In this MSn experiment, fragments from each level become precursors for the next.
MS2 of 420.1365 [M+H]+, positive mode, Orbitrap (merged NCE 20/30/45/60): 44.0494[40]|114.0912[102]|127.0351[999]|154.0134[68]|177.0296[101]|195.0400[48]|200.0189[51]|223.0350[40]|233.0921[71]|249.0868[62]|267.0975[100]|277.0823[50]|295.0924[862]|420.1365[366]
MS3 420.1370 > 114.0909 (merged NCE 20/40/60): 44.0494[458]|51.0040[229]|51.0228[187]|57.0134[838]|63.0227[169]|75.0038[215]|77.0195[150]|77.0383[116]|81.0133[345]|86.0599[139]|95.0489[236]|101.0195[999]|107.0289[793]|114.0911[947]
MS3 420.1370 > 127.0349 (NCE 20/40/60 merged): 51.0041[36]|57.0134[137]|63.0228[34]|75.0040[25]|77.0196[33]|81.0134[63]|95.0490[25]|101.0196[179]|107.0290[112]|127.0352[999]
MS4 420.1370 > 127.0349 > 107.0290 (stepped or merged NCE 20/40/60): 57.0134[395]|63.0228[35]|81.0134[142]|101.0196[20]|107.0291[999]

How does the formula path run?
C20H20F2N3O5+ -(C14H8F2N2O4)-> C6H12NO+
- What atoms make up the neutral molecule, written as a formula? C20H19F2N3O5
- Compound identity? Dolutegravir
- Putative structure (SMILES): CC1CCOC2Cn3cc(C(=O)NCc4ccc(F)cc4F)c(=O)c(O)c3C(=O)N12
